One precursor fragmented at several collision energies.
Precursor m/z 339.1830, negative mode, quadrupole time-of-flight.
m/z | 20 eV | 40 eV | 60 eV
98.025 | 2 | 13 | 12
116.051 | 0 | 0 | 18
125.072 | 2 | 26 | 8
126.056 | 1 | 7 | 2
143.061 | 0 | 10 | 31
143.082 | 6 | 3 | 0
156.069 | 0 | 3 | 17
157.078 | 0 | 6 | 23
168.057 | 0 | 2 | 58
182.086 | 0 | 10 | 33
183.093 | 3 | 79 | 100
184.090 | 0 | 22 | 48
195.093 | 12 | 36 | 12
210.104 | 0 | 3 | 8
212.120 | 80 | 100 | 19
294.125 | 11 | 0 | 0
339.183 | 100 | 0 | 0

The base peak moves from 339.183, C19H23N4O2-, at the lowest energy to 183.093, C12H11N2-, at the highest.
adduct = [M-H]-
fragments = 294.125 C17H16N3O2-, 212.120 C13H14N3-, 195.093 C13H11N2-, 184.090 C11H10N3-, 183.093 C12H11N2-, 182.086 C12H10N2-, 168.057 C10H6N3-, 157.078 C10H9N2-
formula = C19H24N4O2
smiles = CCNC(=O)CCC(=O)N1CCCC1c1nc(-c2ccccc2)c[nH]1
